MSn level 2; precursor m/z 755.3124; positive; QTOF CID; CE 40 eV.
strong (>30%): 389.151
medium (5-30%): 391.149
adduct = [2M+Na]+
formula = C18H26N2O4S
fragments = 389.151 C18H26N2NaO4S+
